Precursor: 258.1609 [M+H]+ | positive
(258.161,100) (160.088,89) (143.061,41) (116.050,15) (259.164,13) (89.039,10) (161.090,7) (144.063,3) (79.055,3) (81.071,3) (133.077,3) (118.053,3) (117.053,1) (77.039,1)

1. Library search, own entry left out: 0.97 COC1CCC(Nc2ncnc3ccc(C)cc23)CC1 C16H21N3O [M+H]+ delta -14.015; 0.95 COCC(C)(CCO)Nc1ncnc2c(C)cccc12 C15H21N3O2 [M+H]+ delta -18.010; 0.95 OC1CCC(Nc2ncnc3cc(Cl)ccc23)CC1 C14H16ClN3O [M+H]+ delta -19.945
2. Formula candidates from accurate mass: C12H20FN3O2 (-1.3 ppm), C15H19N3O (+3.2 ppm), C10H19F4N3 (+8.2 ppm), C8H16FN9 (+9.2 ppm); 9 CHNOPSFCl formulas within 10 ppm
3. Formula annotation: C15H19N3O
4. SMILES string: Cc1ccc2c(NC3CCC(O)CC3)ncnc2c1
5. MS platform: Bruker timsTOF Pro 2
6. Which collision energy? stepped 20/40/60 eV
7. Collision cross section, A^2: 164.5
